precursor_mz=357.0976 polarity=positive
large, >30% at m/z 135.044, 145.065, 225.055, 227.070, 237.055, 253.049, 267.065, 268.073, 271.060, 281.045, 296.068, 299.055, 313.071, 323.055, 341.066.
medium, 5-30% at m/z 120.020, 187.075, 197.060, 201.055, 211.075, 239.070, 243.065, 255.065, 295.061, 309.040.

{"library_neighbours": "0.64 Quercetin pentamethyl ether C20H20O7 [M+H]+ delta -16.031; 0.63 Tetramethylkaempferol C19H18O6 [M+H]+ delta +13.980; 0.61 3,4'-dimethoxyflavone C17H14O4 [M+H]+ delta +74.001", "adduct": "[M+H]+", "candidate_formulas": "C15H12F4N4O2 (+1.9 ppm), C19H16O7 (+2.0 ppm), C11H17F5O7 (+2.5 ppm); 57 CHNOPSFCl formulas within 5 ppm", "formula": "C19H16O7", "smiles": "c1(OC)c(-c2ccc(OC)cc2)oc2cc3c(c(OC)c2c1=O)OCO3", "instrument": "Orbitrap ID-X", "collision_energy": "60% (normalized)"}
